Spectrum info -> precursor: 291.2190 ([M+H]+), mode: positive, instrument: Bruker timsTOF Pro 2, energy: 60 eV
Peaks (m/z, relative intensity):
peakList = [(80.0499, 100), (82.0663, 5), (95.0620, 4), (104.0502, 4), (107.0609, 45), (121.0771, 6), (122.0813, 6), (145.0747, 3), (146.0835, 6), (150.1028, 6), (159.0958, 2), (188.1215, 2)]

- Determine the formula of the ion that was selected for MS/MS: C16H27N4O+
- Proposed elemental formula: C16H26N4O
- How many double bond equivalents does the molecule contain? 6
- Annotated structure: Nc1cc(CN2CCCCC2CN2CCOCC2)ccn1
